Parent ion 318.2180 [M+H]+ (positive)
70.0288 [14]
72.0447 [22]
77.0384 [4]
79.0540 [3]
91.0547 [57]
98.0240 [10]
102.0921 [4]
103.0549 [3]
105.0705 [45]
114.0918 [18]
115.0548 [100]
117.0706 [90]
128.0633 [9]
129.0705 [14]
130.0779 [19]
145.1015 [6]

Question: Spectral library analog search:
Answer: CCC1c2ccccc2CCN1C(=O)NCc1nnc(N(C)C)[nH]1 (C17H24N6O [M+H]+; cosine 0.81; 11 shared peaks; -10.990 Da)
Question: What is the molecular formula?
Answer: C18H27N3O2
Question: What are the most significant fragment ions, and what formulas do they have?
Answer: 117.0706 C9H9+, 115.0548 C9H7+, 105.0705 C8H9+, 91.0547 C7H7+, 72.0447 C3H6NO+
Question: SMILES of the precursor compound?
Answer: Cc1ccccc1C1(CNC(=O)NCCC(=O)NC(C)C)CC1
Question: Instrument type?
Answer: Bruker timsTOF Pro 2
Question: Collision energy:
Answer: 60 eV
Question: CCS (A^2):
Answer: 177.6
